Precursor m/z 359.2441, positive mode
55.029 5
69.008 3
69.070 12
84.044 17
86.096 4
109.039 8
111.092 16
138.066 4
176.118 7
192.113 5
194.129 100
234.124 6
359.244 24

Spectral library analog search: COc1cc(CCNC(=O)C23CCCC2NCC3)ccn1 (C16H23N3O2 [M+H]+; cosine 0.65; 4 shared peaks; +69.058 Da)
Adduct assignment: [M+H]+
Monoisotopic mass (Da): 358.2369
Empirical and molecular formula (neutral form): C20H30N4O2
State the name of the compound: N-[2-(CYCLOHEX-1-EN-1-YL)ETHYL]-2-[4-METHYL-6-OXO-2-(PIPERIDIN-1-YL)-1,6-DIHYDROPYRIMIDIN-1-YL]ACETAMIDE
Write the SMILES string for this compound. Cc1cc(=O)n(CC(=O)NCCC2=CCCCC2)c(N2CCCCC2)n1
Instrument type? Orbitrap ID-X, MSn scans merged into one pseudo-MS2
Energy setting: stepped or merged NCE 20/40/45/60
